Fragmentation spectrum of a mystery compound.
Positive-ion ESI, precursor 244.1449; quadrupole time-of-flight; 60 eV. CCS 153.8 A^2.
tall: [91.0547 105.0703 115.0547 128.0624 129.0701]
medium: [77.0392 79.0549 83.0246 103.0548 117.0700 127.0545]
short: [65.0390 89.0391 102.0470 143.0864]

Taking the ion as [M+H]+, the neutral mass is 244.1449 - 1.0073 = 243.1376 Da.
10 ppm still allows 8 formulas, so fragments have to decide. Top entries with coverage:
C14H17N3O +1.9 ppm, 100%
C11H18FN3O2 -2.8 ppm, 50%
C12H22NO2P -4.9 ppm, 48%
C7H14FN9 +8.2 ppm, 99%
Preferred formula C14H17N3O -- +1.9 ppm, RDBE 8, strongest fragment support.
Breaking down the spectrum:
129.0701 C10H9+, loss of C4H9N3O
128.0624 C10H8+, loss of C4H10N3O
115.0547 C9H7+, loss of C5H11N3O
105.0703 C8H9+, loss of C6H9N3O
91.0547 C7H7+, loss of C7H11N3O; benzyl/tropylium
Compound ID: 2-methyl-5-[2-(2-methylphenyl)pyrrolidin-1-yl]-1,3,4-oxadiazole; molecular formula C14H17N3O; SMILES Cc1nnc(N2CCCC2c2ccccc2C)o1
